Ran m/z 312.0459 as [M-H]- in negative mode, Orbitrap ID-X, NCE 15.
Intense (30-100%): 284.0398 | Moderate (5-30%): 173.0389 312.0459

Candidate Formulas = C15H9ClFN5 (+0.4 ppm), C8H17ClN5O2PS (+0.9 ppm), C10H14F2NO6P (+1.6 ppm), C7H13ClFN7O2S (+2.5 ppm), C13H13F2N3S2 (+4.1 ppm); 35 CHNOPSFCl formulas within 5 ppm
Formula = C15H9ClFN5
Groups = benzene ring; indole; aryl fluoride; aryl chloride
Name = 3-[1-(4-chlorophenyl)-1H-tetraazol-5-yl]-5-fluoro-1H-indole
Smiles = Fc1ccc2[nH]cc(-c3nnnn3-c3ccc(Cl)cc3)c2c1
